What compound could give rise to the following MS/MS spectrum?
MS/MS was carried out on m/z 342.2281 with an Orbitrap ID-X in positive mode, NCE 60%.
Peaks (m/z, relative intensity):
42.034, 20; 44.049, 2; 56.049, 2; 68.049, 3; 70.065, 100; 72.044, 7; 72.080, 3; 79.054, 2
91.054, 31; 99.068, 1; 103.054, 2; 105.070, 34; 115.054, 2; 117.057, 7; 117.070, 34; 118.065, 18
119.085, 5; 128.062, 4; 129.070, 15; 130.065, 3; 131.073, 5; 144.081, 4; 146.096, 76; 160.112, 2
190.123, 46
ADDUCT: [M+H]+
NEUTRAL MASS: 341.2216
FRAGMENTS: 190.123 C12H16NO+; 146.096 C10H12N+; 118.065 C8H8N+; 117.070 C9H9+; 105.070 C8H9+; 91.054 C7H7+; 70.065 C4H8N+; 42.034 C2H4N+
FORMULA: C19H27N5O
GROUPS: tertiary amine; benzene ring; morpholine
SMILES: CC(c1nnnn1C1CCCCC1)N1CCOC(c2ccccc2)C1
NAME: 4-[1-(1-cyclohexyl-1H-1,2,3,4-tetrazol-5-yl)ethyl]-2-phenylmorpholine
